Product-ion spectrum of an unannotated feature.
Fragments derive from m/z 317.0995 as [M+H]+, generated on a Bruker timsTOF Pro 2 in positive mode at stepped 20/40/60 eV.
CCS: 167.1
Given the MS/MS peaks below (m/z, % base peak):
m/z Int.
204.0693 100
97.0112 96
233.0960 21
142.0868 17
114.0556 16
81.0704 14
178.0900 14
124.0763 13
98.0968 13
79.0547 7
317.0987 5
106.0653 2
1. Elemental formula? C13H20N2O3S2
2. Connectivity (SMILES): CS(=O)(=O)C1CCCN(C(=O)NCc2cccs2)CC1
